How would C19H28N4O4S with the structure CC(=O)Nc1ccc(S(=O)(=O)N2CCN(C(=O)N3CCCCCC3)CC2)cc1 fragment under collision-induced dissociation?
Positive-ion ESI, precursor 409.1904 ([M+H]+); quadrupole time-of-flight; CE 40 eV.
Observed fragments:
S (over 30%): 126.0920
M (5 to 30%): 83.0859 / 98.0969
W (up to 5%): 70.0655 / 81.0701 / 134.0603 / 198.0230
